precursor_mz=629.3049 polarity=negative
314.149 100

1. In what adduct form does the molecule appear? [2M-H]-
2. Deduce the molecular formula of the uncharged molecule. C15H20F3N3O
3. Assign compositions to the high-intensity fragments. 314.149 C15H19F3N3O-
4. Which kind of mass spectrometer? Bruker timsTOF Pro 2
5. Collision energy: 20 eV
6. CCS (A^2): 240.9
